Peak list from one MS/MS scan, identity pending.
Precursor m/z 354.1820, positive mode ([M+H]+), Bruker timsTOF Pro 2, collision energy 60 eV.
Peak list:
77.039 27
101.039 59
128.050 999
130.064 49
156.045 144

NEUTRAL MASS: 353.1739
FRAGMENTS: 156.045 C10H6NO+; 128.050 C9H6N+; 101.039 C8H5+
FORMULA: C20H23N3O3
RDBE: 11
SMILES: c12ccccc1c(C(=O)N1CCC(C3OCCC3C(N)=O)CC1)cnc2
